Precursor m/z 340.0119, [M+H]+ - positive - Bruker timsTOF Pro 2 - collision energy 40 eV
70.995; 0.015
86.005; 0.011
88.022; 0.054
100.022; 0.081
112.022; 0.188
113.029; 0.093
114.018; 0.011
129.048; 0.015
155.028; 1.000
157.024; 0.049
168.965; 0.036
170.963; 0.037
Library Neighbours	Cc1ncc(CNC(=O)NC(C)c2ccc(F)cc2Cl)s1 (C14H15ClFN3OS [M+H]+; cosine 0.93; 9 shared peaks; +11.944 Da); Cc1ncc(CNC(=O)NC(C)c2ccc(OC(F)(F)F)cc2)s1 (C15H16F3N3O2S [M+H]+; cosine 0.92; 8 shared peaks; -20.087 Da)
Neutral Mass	339.0041
Formula	C13H14BrN3OS
Fragments	168.965 C7H6Br+, 155.028 C6H7N2OS+, 113.029 C5H7NS+, 112.022 C5H6NS+, 100.022 C4H6NS+
Smiles	Cc1ncc(CNC(=O)NCc2ccc(Br)cc2)s1
